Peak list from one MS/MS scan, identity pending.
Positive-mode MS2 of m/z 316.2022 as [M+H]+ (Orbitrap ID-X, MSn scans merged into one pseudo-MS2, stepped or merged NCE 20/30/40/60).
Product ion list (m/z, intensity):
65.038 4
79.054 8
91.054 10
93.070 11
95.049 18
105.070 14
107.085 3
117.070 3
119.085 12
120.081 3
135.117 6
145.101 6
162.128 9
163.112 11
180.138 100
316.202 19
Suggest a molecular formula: C18H25N3O2
Structural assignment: N#CC1CC2CC2N1C(=O)C(N)C12CC3CC(CC(O)(C3)C1)C2
Compound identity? Saxagliptin
